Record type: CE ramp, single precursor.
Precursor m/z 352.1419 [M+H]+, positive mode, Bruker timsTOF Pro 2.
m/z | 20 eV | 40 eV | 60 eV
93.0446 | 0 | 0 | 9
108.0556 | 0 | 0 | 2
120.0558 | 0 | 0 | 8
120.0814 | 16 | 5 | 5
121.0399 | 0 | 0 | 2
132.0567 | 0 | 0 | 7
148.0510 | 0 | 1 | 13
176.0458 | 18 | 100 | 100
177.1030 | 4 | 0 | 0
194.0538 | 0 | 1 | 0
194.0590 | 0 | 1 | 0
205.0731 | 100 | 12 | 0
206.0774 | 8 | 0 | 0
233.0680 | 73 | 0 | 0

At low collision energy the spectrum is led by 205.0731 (C9H9N4O2+); at high energy, 176.0458 (C8H6N3O2+) takes over.
{"formula": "C18H17N5O3", "name": "N-[2-(2,3-dihydro-1H-indol-1-yl)-2-oxoethyl]-4-hydroxy-1-methyl-1H-pyrazolo[3,4-b]pyridine-5-carboxamide", "smiles": "Cn1ncc2c(O)c(C(=O)NCC(=O)N3CCc4ccccc43)cnc21"}
